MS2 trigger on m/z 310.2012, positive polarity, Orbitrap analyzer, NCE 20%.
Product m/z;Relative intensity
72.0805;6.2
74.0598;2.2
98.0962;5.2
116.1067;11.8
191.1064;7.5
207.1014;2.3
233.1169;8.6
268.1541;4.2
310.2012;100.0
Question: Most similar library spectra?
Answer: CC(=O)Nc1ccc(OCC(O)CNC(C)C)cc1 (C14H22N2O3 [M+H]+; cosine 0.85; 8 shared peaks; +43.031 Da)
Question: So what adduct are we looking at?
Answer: [M+H]+
Question: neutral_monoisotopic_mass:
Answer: 309.1940
Question: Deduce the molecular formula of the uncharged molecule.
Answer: C17H27NO4
Question: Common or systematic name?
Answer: Metipranolol
Question: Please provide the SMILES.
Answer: CC(=O)Oc1c(C)cc(OCC(O)CNC(C)C)c(C)c1C
